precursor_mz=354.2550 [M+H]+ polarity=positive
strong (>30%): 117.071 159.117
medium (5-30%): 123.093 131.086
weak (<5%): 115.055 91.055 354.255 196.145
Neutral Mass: 353.2467
Formula: C22H31N3O
Fragments: 159.117 C12H15+; 123.093 C7H11N2+; 117.071 C9H9+
Diagnostic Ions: 91.055 = benzyl/tropylium
Smiles: O=C(NC1c2ccccc2CCC1(C)C)C(C)Cc1c(C)nn(C)c1C
Instrument: Bruker timsTOF Pro 2
Collision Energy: 40 eV
Ccs: 183.0
